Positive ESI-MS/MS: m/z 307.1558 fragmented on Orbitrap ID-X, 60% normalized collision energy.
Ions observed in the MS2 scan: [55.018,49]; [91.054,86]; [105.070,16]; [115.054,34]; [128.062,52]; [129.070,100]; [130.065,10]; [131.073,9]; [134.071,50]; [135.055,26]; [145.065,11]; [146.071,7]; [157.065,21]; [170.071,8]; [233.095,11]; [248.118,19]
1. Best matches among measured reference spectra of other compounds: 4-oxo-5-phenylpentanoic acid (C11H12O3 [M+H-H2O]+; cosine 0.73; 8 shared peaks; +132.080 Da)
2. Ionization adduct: [M+H]+
3. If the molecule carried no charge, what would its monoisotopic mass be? 306.1481
4. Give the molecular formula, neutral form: C18H18N4O
5. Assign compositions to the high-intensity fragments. 129.070 C10H9+; 128.062 C10H8+; 91.054 C7H7+
6. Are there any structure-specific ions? 91.054 = benzyl/tropylium
7. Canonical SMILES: Cc1cc(NC2CCC(=O)NC2c2ccccc2)ncc1C#N
8. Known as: rac-4-methyl-6-{[(2R,3S)-6-oxo-2-phenylpiperidin-3-yl]amino}pyridine-3-carbonitrile
